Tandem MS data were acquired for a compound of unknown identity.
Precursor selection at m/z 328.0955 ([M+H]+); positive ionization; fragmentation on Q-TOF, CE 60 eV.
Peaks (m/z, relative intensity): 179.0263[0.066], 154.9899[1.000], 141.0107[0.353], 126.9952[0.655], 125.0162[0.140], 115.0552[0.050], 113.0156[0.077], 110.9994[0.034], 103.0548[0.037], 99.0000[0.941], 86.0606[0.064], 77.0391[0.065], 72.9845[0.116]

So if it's [M+H]+, the molecule itself is 328.0955 - 1.0073 = 327.0882 Da.
Taking C15H18ClNO5 from the 65 candidates at 10 ppm (+2.7 ppm error, RDBE 7).
Annotated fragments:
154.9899 C7H4ClO2+, loss of C8H15NO3
141.0107 C7H6ClO+, loss of C8H13NO4
126.9952 C6H4ClO+, loss of C9H15NO4
125.0162 C7H6Cl+, loss of C8H13NO5; chlorobenzyl
99.0000 C5H4Cl+, loss of C10H15NO5
Substructure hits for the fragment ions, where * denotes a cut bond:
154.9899 *Oc1ccc(Cl)cc1C(*)=O
141.0107 *COc1ccc(Cl)cc1*
126.9952 *Oc1ccc(Cl)cc1*
The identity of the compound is CCCOc1ccc(Cl)cc1C(=O)N1CCOC(C(=O)O)C1, formula C15H18ClNO5.
